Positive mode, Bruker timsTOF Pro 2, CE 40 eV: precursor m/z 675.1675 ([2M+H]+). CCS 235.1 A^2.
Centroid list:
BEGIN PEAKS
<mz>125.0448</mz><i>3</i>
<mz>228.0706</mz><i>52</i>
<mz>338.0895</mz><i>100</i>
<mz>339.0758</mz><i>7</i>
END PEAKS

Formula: C16H19NO3S2
Smiles: CS(=O)(=O)c1cccc(OCCN2CCc3sccc3C2)c1
